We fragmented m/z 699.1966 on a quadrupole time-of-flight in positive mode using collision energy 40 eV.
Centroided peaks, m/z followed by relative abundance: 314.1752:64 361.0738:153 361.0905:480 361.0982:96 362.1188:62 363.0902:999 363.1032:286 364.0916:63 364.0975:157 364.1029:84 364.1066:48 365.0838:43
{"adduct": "[2M+Na]+", "formula": "C16H19ClN2O4"}
